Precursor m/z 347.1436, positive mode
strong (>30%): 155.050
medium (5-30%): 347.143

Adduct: [M+H]+
Formula: C18H22N2O3S
Smiles: CS(=O)(=O)NCC1CCCCN1C(=O)c1ccc2ccccc2c1
Instrument: Bruker timsTOF Pro 2
Collision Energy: 20 eV
Ccs: 179.2
